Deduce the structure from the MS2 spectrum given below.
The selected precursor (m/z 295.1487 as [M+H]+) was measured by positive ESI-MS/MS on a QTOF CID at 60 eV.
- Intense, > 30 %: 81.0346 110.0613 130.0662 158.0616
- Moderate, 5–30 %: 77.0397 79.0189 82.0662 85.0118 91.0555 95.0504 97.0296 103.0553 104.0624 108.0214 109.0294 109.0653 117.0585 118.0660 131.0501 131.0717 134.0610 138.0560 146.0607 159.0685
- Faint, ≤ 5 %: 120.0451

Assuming [M+H]+, what neutral mass results? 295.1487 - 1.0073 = 294.1414 Da.
10 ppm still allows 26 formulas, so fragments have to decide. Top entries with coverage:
C12H23FN2O3S +0.3 ppm, 99%
C15H22N2O2S +4.2 ppm, 100%
C12H20F2N2O4 +7.9 ppm, 95%
C12H18N6O3 -8.9 ppm, 96%
C8H19FN8OS +9.4 ppm, 98%
Tie-break: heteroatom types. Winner C15H22N2O2S (+4.2 ppm, RDBE 6); runner-up C12H23FN2O3S needs more element kinds.
Assign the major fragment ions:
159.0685 C10H9NO+, loss of C5H14NOS
158.0616 C10H8NO+, loss of C5H15NOS
138.0560 C7H8NO2+, loss of C8H15NS
130.0662 C9H8N+, loss of C6H15NO2S
110.0613 C6H8NO+, loss of C9H15NOS
109.0294 C6H5O2+, loss of C9H18N2S
85.0118 C4H5S+, loss of C11H18N2O2
81.0346 C5H5O+, loss of C10H18N2OS
79.0189 C5H3O+, loss of C10H20N2OS
Which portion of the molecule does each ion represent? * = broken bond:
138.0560 *CNC(=O)c1ccc(C*)o1
109.0294 *Cc1ccc(C(*)=O)o1
85.0118 *CC1CSC1
81.0346 *Cc1ccc(*)o1
What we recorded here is 5-[(piperidin-1-yl)methyl]-N-[(thietan-3-yl)methyl]furan-2-carboxamide, with formula C15H22N2O2S and SMILES c1(CN2CCCCC2)ccc(C(=O)NCC2CSC2)o1.
